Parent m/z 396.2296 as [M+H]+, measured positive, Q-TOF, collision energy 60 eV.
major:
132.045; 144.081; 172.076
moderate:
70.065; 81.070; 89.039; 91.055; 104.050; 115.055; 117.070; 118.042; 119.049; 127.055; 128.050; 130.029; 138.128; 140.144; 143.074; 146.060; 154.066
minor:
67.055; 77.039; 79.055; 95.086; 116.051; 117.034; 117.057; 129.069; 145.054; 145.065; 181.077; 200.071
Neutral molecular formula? C23H29N3O3. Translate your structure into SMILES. CC1CCN(C(=O)CNC(=O)C2c3ccccc3C(=O)N2C2CC2)CC12CCC2.
